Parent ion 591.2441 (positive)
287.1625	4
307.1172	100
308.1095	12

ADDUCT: [2M+Na]+
FORMULA: C15H16N4O2
INSTRUMENT: Bruker timsTOF Pro 2
COLLISION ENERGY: 20 eV
CCS: 241.2
